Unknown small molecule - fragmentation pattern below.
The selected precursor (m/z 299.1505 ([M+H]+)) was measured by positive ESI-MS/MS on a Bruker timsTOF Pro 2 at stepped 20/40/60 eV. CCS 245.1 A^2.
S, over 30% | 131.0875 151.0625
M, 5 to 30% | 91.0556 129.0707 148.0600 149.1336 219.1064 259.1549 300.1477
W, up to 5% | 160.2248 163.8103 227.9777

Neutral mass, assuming [M+H]+: 299.1505 - 1.0073 = 298.1432 Da.
Note: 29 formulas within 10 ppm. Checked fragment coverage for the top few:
C16H18N4O2 +0.8 ppm, 87%
C13H19FN4O3 -3.0 ppm, 81%
C9H15FN10O +6.0 ppm, 85%
C14H17F3N4 +9.0 ppm, 81%
Highest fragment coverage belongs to C16H18N4O2, which deviates by +0.8 ppm and has RDBE 10.
Product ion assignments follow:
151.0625 C6H7N4O+, loss of C10H12O
131.0875 C10H11+, loss of C6H8N4O2
129.0707 C10H9+, loss of C6H10N4O2
91.0556 C7H7+, loss of C9H12N4O2; benzyl/tropylium
Result: 4-({3-methyl-[1,2]oxazolo[5,4-d]pyrimidin-4-yl}amino)-4-phenylbutan-1-ol | C16H18N4O2 | Cc1noc2ncnc(NC(CCCO)c3ccccc3)c12
